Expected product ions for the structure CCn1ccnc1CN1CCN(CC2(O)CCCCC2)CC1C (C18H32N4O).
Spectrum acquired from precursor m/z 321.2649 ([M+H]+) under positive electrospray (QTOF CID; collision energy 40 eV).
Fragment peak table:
225.1969 90 C13H25N2O+
210.1734 22 C12H22N2O+
207.1862 20 C13H23N2+
138.1029 22 C7H12N3+
112.0997 39 C6H12N2+
111.0922 52 C6H11N2+
109.0765 100 C6H9N2+
81.0448 14 C4H5N2+
Ion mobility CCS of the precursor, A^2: 175.7
